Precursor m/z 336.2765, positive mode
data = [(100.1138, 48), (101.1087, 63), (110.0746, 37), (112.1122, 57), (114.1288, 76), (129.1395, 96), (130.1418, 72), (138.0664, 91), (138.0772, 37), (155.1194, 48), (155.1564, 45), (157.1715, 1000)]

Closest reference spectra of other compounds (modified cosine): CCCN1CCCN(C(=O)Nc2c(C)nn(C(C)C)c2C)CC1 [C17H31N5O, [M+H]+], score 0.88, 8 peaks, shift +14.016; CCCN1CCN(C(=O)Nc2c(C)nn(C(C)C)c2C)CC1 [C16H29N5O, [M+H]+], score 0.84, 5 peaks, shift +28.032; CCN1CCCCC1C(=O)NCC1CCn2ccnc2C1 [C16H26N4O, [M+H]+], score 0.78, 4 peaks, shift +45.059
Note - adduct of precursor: [M+H]+
Which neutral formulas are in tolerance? C15H34FN5O2 (-1.3 ppm), C18H33N5O (+2.1 ppm), C17H38ClN3O (-3.3 ppm), C17H37NO5 (+6.1 ppm), C15H37N5OS (-7.9 ppm); 6 CHNOPSFCl formulas within 10 ppm
Top-ranked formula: C18H33N5O
Elucidated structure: Cc1nn(C(C)C)c(C)c1NC(=O)N1CCCN(CC(C)C)CC1
Instrument: Bruker timsTOF Pro 2
Which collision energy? 40 eV
Collision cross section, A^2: 187.1
